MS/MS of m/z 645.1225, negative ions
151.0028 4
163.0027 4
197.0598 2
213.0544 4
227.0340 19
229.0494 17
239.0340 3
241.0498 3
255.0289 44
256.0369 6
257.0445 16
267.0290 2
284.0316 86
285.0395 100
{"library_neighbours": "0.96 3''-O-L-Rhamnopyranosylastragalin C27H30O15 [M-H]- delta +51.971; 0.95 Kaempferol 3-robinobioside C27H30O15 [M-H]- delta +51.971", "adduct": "[M+Cl]-", "neutral_mass": "610.1534", "candidate_formulas": "C27H30O16 (-0.5 ppm), C19H32ClFN4O15 (-0.9 ppm), C27H24ClF5N6O3 (+2.0 ppm), C33H20ClFN10 (-2.3 ppm), C20H27F5N4O12 (-2.4 ppm); 503 CHNOPSFCl formulas within 5 ppm", "formula": "C27H30O16", "fragments": "285.0395 C15H9O6-, 284.0316 C15H8O6-, 257.0445 C14H9O5-, 256.0369 C14H8O5-, 255.0289 C14H7O5-", "class": "Flavonoids", "np_class": "Shikimates and Phenylpropanoids / Flavonoids", "smiles": "c1cc(O)ccc1-c1oc2cc(O)cc(O)c2c(=O)c1OC1OC(COC2OC(CO)C(O)C(O)C2O)C(O)C(O)C1O", "name": "Kaempferol 3-O-gentiobioside", "reported_from": "Senna alata, Tribulus terrestris, Meconopsis horridula, Meconopsis grandis and others", "instrument": "Orbitrap ID-X", "collision_energy": "NCE 60"}
